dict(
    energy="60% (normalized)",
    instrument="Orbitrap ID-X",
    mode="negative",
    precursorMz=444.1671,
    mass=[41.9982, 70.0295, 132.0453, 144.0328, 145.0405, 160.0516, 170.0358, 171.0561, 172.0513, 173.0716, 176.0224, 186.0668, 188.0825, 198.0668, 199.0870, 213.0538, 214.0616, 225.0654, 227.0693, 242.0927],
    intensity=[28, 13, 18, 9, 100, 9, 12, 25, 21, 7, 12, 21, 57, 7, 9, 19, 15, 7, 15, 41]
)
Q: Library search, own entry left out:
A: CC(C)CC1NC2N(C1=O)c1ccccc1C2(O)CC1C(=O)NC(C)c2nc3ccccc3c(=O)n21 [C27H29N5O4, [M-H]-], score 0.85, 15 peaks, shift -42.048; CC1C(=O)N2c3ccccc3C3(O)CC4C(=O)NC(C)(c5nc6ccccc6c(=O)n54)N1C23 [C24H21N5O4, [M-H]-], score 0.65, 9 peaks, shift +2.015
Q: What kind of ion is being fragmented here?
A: [M-H]-
Q: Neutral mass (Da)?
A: 445.1750
Q: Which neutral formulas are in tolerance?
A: C24H23N5O4 (-1.4 ppm), C24H29ClFN3S (-2.5 ppm), C22H22F3N5O2 (+4.1 ppm); 86 CHNOPSFCl formulas within 5 ppm
Q: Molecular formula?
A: C24H23N5O4
Q: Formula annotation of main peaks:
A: 242.0927 C13H12N3O2-; 188.0825 C10H10N3O-; 171.0561 C10H7N2O-; 145.0405 C8H5N2O-; 41.9982 CNO-
Q: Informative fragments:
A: 41.9982 = cyanate
Q: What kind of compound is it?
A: Organoheterocyclic compounds > Diazanaphthalenes > Benzodiazines
Q: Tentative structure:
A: CC1NC2N(C1=O)c1ccccc1C2(O)CC1C(=O)NC(C)c2nc3ccccc3c(=O)n21
Q: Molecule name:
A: Fumiquinazoline a
Q: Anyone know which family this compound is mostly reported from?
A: Trichocomaceae
